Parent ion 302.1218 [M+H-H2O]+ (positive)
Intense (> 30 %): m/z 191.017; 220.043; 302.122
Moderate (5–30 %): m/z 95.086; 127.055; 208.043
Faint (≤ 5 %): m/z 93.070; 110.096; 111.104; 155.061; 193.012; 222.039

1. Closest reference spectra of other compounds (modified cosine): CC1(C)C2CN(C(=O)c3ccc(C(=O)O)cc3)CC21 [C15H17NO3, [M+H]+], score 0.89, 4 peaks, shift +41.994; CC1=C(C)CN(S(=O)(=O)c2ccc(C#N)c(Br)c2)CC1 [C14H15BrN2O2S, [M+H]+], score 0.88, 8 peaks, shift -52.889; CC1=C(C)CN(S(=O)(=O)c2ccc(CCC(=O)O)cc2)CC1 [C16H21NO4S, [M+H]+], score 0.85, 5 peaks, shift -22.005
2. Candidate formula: C17H21NO3S
3. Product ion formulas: 220.043 C11H10NO2S+; 208.043 C10H10NO2S+; 191.017 C10H7O2S+; 127.055 C10H7+; 95.086 C7H11+
4. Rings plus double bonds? 8
5. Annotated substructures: alcohol, sulfonamide, benzene ring
6. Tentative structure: O=S(=O)(NCC1CCCC(O)C1)c1ccc2ccccc2c1
7. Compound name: N-[(3-hydroxycyclohexyl)methyl]naphthalene-2-sulfonamide
8. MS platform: Bruker timsTOF Pro 2
9. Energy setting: 20 eV
10. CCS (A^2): 166.8
